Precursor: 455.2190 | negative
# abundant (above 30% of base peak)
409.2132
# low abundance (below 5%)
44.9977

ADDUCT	[M+HCOO]-
FORMULA	C24H30N2O4
PRECURSOR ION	C25H31N2O6-
FRAGMENTS	409.2132 C24H29N2O4-
SMILES	CCOc1ccc(C2(CNC(=O)NC3CCc4c(O)cccc43)CCOCC2)cc1
INSTRUMENT	Orbitrap ID-X
COLLISION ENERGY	15% (normalized)
